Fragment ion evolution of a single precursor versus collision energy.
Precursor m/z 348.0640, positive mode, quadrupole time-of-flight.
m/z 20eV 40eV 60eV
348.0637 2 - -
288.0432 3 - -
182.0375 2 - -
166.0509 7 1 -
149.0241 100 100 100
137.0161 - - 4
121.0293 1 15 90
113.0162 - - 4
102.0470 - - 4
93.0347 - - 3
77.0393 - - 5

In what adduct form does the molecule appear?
[M+H]+
Fragment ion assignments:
149.0241 C8H5O3+; 121.0293 C7H5O2+
Which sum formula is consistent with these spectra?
C17H14ClNO5
What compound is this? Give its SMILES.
O=C(O)CC(NC(=O)c1ccc2c(c1)OCO2)c1cccc(Cl)c1
